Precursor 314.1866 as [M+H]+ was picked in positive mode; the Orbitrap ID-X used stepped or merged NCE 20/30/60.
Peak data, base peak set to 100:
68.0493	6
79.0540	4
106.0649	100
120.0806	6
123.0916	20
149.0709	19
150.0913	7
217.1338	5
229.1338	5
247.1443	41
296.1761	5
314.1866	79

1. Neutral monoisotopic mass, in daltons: 313.1790
2. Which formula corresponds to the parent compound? C18H23N3O2
3. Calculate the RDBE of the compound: 9
4. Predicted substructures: amide; pyridine
5. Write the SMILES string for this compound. O=C(CC1(n2cccc2)CCOCC1)NCCc1ccccn1
6. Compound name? EiM08-39196
